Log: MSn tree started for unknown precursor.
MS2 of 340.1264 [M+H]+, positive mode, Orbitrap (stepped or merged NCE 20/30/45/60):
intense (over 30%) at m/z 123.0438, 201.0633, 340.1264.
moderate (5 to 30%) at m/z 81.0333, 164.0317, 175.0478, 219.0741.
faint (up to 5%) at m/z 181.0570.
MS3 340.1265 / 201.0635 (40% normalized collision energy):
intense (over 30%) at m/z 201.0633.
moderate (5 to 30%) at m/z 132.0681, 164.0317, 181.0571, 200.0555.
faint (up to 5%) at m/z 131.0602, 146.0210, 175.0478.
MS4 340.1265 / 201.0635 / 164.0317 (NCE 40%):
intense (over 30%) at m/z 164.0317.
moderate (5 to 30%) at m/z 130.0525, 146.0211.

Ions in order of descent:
C16H17F3N3O2+, minus C7H9NO2 gives C9H8F3N2+, minus FH4N gives C9H4F2N+
formula: C16H16F3N3O2
smiles: Cc1cc(C(=O)NC2CN(c3cc(C(F)(F)F)ccn3)C2)c(C)o1
